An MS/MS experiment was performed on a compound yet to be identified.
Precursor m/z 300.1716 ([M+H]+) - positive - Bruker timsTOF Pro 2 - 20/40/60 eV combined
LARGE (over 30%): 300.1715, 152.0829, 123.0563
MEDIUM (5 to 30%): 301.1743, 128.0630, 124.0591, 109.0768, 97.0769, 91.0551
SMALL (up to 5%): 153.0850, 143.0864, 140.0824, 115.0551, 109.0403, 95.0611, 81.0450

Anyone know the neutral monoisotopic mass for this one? 299.1634. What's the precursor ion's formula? C17H22N3O2+. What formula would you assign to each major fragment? 152.0829 C7H10N3O+, 123.0563 C6H7N2O+, 97.0769 C5H9N2+. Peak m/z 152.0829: C7H10N3O+. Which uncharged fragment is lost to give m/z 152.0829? C10H12O. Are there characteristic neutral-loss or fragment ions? 91.0551 = benzyl/tropylium. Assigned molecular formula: C17H21N3O2. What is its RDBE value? 9. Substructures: amide; benzene ring; pyrazole. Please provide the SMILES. Cc1cc(C(=O)NCC2CCOC2c2ccccc2)n(C)n1. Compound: 1,3-dimethyl-N-{[(2S,3R)-2-phenyloxolan-3-yl]methyl}-1H-pyrazole-5-carboxamide.
